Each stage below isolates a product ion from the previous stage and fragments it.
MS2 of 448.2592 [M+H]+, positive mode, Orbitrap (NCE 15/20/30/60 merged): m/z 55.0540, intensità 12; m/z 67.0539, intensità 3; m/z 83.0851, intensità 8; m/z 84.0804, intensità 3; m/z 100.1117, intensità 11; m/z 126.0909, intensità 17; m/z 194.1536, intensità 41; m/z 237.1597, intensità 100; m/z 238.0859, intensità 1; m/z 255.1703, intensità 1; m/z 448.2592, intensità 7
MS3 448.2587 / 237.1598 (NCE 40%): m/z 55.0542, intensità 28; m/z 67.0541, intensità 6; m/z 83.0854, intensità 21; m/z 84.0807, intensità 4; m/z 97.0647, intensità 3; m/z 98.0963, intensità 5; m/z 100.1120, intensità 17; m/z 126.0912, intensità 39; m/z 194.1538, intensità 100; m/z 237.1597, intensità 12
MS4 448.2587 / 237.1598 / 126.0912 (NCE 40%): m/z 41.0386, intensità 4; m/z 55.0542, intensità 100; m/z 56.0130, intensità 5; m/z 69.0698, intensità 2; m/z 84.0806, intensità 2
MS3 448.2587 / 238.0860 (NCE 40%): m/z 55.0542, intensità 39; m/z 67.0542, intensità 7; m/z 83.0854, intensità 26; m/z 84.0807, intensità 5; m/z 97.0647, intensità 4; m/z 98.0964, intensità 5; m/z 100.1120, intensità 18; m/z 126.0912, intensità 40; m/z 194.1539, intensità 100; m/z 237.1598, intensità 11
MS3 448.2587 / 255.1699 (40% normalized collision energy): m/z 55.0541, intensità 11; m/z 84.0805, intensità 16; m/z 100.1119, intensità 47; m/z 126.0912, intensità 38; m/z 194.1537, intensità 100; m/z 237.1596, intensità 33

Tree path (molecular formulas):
C27H34N3O3+, minus C14H13NO gives C13H21N2O2+, minus C6H9NO gives C7H12NO+
C27H34N3O3+, minus C12H22N2O gives C15H12NO2+
Provide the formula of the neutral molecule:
C27H33N3O3
Propose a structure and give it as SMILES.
CC1CCN(C(=O)C2CCN(C(=O)Nc3cccc(-c4ccc5c(c4)CCO5)c3)CC2)CC1
